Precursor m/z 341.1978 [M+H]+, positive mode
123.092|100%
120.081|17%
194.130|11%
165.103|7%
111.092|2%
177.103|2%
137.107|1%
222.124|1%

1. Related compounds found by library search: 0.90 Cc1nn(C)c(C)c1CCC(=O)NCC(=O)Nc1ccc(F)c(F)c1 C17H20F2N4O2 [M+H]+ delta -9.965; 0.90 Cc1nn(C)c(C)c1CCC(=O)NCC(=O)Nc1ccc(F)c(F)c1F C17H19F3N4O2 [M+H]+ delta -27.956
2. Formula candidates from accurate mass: C12H24N10S (-0.3 ppm), C13H30Cl2N6 (-1.1 ppm), C19H24N4O2 (+1.8 ppm); 37 CHNOPSFCl formulas within 10 ppm
3. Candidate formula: C19H24N4O2
4. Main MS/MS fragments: 194.130 C10H16N3O+, 165.103 C9H13N2O+, 123.092 C7H11N2+, 120.081 C8H10N+
5. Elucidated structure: Cc1nn(C)c(C)c1CCC(=O)NCC(=O)N1CCc2ccccc21
6. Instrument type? Bruker timsTOF Pro 2
7. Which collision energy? 40 eV
8. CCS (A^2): 171.2
